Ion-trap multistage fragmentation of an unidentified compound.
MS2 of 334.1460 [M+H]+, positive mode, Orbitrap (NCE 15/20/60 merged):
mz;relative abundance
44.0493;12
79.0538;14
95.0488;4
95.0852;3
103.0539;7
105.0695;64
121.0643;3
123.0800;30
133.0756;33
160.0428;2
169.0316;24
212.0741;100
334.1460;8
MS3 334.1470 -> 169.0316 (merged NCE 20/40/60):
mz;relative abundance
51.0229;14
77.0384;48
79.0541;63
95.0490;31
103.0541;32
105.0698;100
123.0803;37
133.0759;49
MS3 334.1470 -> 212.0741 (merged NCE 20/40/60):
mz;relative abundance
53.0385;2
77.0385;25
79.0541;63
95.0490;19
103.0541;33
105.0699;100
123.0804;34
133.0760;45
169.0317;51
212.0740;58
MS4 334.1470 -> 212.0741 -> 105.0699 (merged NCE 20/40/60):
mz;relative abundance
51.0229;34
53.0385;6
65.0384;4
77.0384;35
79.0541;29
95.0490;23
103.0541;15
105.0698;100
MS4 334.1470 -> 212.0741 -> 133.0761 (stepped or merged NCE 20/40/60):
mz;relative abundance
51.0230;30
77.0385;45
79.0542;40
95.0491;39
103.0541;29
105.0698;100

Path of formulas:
C18H24NO3S+ -(C10H15NO)-> C8H9O2S+
C18H24NO3S+ -(C8H10O)-> C10H14NO2S+ -(C2H5NO2S)-> C8H9+
1. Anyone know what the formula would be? C18H23NO3S
2. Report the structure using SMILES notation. Cc1cc(C)cc(OCCNS(=O)(=O)c2ccc(C)c(C)c2)c1
